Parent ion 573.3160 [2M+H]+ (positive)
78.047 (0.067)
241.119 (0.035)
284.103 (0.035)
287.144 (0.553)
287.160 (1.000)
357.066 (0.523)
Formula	C14H18N6O
Fragments	287.160 C14H19N6O+; 241.119 C12H13N6+
Rdbe	9
Smiles	[nH]1nc(C(=O)N2CCn3c(CC)nnc3C2)c2c1CCC2
Name	7-{1H,4H,5H,6H-cyclopenta[c]pyrazole-3-carbonyl}-3-ethyl-5H,6H,7H,8H-[1,2,4]triazolo[4,3-a]pyrazine
Instrument	Bruker timsTOF Pro 2
Collision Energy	40 eV
Ccs	279.4
